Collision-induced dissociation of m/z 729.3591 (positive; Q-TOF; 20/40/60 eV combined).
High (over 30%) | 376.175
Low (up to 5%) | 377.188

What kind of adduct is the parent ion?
[2M+Na]+
Give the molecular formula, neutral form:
C19H23N5O2
Write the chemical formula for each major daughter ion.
376.175 C19H23N5NaO2+
Tentative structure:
Cc1cc(C(=O)NCCc2nnc3n2CCC3)c(C)n1Cc1ccco1
